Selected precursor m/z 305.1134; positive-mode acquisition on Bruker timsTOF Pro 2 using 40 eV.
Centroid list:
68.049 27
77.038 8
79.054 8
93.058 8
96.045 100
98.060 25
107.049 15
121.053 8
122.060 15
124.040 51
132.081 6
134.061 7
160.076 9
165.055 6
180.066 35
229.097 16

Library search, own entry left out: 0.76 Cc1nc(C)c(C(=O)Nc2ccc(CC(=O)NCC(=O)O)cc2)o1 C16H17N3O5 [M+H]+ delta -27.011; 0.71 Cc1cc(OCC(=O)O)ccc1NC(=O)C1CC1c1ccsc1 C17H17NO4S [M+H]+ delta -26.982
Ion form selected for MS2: [M+H]+
Formulas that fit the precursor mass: C15H16N2O5 (+0.7 ppm), C10H19F3N2O3S (-2.4 ppm), C10H16F4N2O4 (+4.9 ppm), C7H21ClN6O3S (-7.6 ppm); 50 CHNOPSFCl formulas within 10 ppm
Neutral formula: C15H16N2O5
Which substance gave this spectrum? 2-[4-(2,4-dimethyl-1,3-oxazole-5-amido)-3-methylphenoxy]acetic acid
Elucidated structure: Cc1nc(C)c(C(=O)Nc2ccc(OCC(=O)O)cc2C)o1
